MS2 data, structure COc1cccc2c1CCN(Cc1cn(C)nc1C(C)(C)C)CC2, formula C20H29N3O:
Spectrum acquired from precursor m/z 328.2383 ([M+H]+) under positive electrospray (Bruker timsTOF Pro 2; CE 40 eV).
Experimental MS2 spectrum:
 mass/charge      rel_int
    151.1239         1.00
    109.0766         0.23
     97.0767         0.11
    123.0923         0.03
Ion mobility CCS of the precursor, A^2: 179.4
